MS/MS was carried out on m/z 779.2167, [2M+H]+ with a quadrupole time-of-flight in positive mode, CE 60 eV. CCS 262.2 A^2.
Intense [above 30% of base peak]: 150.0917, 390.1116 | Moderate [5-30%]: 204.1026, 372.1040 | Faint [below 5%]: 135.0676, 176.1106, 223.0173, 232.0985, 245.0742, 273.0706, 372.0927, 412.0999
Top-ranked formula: C18H19N3O5S. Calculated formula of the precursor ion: C36H39N6O10S2+. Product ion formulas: 390.1116 C18H20N3O5S+; 204.1026 C12H14NO2+; 150.0917 C9H12NO+. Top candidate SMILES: COc1ccc(C)cc1N1CC(C(=O)NCc2nc(C(=O)O)cs2)CC1=O. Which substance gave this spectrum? 2-({[1-(2-methoxy-5-methylphenyl)-5-oxopyrrolidin-3-yl]formamido}methyl)-1,3-thiazole-4-carboxylic acid.
